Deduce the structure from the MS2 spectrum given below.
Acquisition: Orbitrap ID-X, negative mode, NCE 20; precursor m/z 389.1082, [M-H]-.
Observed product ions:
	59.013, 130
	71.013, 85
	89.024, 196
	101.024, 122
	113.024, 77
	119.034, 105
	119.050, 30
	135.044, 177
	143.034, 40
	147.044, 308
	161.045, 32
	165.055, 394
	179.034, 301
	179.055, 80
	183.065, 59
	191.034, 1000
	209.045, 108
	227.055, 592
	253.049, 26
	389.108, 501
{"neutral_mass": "390.1162", "precursor_ion": "C16H21O11-", "fragments": "227.055 C10H11O6-; 191.034 C10H7O4-; 179.034 C9H7O4-; 165.055 C9H9O3-; 147.044 C9H7O2-; 135.044 C8H7O2-; 89.024 C3H5O3-; 59.013 C2H3O2-", "neutral_losses": "C6H10O5 (an anhydrohexose) to 227.055", "diagnostic_ions": "59.013 = acetate or sugar cross-ring ion", "formula": "C16H22O11", "rdbe": "6", "class": "Lipids and lipid-like molecules > Prenol lipids", "np_class": "Terpenoids; Monoterpenoids", "groups": "carboxylic acid, alcohol, glycoside", "smiles": "O=C(O)C1=COC(OC2OC(CO)C(O)C(O)C2O)C2C1C=CC2(O)CO", "name": "Monotropein"}
